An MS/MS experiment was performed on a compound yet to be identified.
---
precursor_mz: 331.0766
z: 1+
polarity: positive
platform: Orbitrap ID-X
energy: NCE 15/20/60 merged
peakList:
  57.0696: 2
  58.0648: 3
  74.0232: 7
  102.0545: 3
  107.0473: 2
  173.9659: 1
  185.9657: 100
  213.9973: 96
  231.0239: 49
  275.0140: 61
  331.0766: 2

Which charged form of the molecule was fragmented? [M+H]+. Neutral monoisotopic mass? 330.0691. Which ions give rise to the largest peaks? 275.0140 C8H12BrN4O2+, 213.9973 C7H9BrN3+, 185.9657 C5H5BrN3+. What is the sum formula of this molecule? C12H19BrN4O2. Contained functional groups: carbamate; pyrimidine; aryl bromide. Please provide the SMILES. CC(C)(C)OC(=O)NCCCNc1ncc(Br)cn1.
